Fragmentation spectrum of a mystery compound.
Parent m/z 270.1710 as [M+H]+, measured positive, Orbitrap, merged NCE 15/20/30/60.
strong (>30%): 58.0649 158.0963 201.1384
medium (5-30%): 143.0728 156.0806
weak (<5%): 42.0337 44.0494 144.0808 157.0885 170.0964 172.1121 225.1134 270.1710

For [M+H]+ the neutral molecule weighs 270.1710 - 1.0073 = 269.1637.
Got 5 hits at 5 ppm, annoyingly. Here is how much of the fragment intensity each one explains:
C11H24FNO5 -0.5 ppm, 28%
C15H19N5 -1.2 ppm, 100%
C7H23N7O2S +1.2 ppm, 28%
C14H23NO4 +3.8 ppm, 28%
A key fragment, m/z 201.1384, matches C13H17N2+ derived from C15H19N5 and has no counterpart in C14H23NO4.
best_formula=C15H19N5 ppm_error=-1.2 rdbe=9
Can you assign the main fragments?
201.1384 C13H17N2+, loss of C2H3N3
172.1121 C12H14N+, loss of C3H6N4
158.0963 C11H12N+, loss of C4H8N4
157.0885 C11H11N+, loss of C4H9N4
156.0806 C11H10N+, loss of C4H10N4
143.0728 C10H9N+, loss of C5H11N4
58.0649 C3H8N+, loss of C12H12N4; dimethyliminium
Likely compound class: Organoheterocyclic compounds > Indoles and derivatives > Tryptamines and derivatives
The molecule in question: rizatriptan (C15H19N5), SMILES CN(C)CCc1c[nH]c2ccc(Cn3cncn3)cc12.
